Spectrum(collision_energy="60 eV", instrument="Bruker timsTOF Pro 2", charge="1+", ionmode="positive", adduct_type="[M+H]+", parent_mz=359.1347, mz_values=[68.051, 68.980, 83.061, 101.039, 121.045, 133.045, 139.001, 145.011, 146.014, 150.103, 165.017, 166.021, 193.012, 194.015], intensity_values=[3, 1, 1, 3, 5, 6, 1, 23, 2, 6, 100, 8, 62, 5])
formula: C18H19FN4OS
smiles: CCc1nc2n(n1)CCCC2NC(=O)c1sc2cccc(F)c2c1C
